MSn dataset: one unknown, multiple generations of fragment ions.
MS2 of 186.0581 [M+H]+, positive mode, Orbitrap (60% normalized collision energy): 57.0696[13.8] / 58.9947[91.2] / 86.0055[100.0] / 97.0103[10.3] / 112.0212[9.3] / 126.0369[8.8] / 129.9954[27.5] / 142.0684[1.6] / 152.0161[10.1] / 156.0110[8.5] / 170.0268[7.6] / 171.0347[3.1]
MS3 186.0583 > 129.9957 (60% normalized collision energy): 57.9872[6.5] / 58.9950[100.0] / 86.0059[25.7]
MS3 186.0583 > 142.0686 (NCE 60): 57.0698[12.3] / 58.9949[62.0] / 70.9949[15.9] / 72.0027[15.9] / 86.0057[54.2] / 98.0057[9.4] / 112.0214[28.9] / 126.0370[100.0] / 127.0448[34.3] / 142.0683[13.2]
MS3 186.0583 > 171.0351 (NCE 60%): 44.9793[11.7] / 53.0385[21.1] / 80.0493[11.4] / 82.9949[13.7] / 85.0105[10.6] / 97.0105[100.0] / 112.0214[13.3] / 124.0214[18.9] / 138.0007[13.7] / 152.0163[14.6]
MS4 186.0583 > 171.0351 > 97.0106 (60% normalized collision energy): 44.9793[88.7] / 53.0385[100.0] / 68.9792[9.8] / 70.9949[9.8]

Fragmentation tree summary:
C8H12NO2S+ -(C4H8)-> C4H4NO2S+
C8H12NO2S+ -(CO2)-> C7H12NS+
C8H12NO2S+ -(CH3)-> C7H9NO2S+
Question: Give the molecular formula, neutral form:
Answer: C8H11NO2S
Question: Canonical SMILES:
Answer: CC(C)(C)c1ncsc1C(=O)O
